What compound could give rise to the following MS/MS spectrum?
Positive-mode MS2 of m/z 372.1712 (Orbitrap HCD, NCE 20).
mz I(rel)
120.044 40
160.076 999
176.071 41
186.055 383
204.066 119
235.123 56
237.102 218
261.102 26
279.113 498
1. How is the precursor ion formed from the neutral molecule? [M+H]+
2. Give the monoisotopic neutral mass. 371.1634
3. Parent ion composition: C23H22N3O2+
4. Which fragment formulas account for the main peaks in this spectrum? 279.113 C17H15N2O2+; 237.102 C15H13N2O+; 235.123 C16H15N2+; 186.055 C11H8NO2+; 160.076 C10H10NO+
5. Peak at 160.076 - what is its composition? C10H10NO+
6. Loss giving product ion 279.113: C6H7N
7. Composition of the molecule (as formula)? C23H21N3O2
8. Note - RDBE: 15
9. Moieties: amide; lactam; aniline nitrogen; benzene ring
10. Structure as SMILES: CC1(CC(=O)Nc2ccccc2)Nc2ccccc2C(=O)N1c1ccccc1
